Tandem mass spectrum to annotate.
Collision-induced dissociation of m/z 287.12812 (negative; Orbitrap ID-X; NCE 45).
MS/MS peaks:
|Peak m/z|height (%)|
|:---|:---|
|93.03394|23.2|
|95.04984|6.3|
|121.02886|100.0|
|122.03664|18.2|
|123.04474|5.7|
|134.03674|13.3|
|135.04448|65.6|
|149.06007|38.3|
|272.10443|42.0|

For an [M-H]- ion, the uncharged species has mass 287.12812 + 1.0073 = 288.1354 Da.
For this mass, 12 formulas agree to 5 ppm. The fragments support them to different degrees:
C12H21ClN4O2 +0.3 ppm, 87%
C11H21N4O3P +0.9 ppm, 87%
C17H20O4 -2.6 ppm, 100%
Fragment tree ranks C17H20O4 first (-2.6 ppm, RDBE 8).
Can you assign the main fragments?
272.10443 C16H16O4-, loss of a methyl radical (CH3)
149.06007 C9H9O2-, loss of C8H10O2
135.04448 C8H7O2-, loss of C9H12O2
134.03674 C8H6O2-, loss of C9H13O2
123.04474 C7H7O2-, loss of C10H12O2
122.03664 C7H6O2-, loss of C10H13O2
121.02886 C7H5O2-, loss of C10H14O2
95.04984 C6H7O-, loss of C11H12O3
93.03394 C6H5O-, loss of C11H14O3
Annotated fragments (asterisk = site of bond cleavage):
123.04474 *C(O)c1cccc(O)c1
122.03664 *C(O)c1cccc(O)c1
121.02886 *C(O)c1cccc(O)c1
95.04984 *c1cccc(O)c1
Which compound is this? (R)-3-(3-(3,4-DIMETHOXYPHENYL)-1-HYDROXYPROPYL)PHENOL, C17H20O4, SMILES COc1ccc(CCC(O)c2cccc(O)c2)cc1OC.
